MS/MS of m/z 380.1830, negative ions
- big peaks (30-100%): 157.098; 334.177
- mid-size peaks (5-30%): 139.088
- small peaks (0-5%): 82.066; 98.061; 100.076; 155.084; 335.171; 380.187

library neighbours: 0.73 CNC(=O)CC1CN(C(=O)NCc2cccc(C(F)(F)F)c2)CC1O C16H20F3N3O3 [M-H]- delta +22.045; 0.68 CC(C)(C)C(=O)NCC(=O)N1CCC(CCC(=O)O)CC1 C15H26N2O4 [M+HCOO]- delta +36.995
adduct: [M+HCOO]-
candidate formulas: C17H25N3O4 (+0.9 ppm), C15H27F2N3OS (+1.5 ppm), C15H30NO5P (-4.1 ppm), C16H30ClNO4 (-4.6 ppm), C15H24F3N3O2 (+8.2 ppm); 27 CHNOPSFCl formulas within 10 ppm
formula: C17H25N3O4
fragments: 334.177 C17H24N3O4-; 157.098 C7H13N2O2-; 155.084 C7H11N2O2-; 139.088 C7H11N2O-
neutral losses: CH2O2 (formic acid from the adduct) to 334.177
groups: amide; alcohol; methoxy; urea; benzene ring; pyrrolidine
smiles: CNC(=O)CC1CN(C(=O)NCc2ccc(COC)cc2)CC1O
instrument: Bruker timsTOF Pro 2
collision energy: stepped 20/40/60 eV
ccs: 207.1
